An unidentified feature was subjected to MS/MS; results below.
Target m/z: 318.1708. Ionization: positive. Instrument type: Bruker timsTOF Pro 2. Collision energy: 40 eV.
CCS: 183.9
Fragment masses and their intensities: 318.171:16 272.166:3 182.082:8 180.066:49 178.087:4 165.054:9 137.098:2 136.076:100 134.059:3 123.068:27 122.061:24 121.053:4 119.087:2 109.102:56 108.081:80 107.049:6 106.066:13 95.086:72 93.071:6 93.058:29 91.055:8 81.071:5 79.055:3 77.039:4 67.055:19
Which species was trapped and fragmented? [M+H]+. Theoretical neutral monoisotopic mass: 317.1627. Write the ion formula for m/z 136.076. C8H10NO+. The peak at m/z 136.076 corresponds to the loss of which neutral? C10H14O3. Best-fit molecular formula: C18H23NO4. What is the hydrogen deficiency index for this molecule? 8. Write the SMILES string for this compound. C1CC2CC1CC2CC(=O)Nc1ccc(OCC(=O)O)cc1C. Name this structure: 2-[4-(2-{bicyclo[2.2.1]heptan-2-yl}acetamido)-3-methylphenoxy]acetic acid.
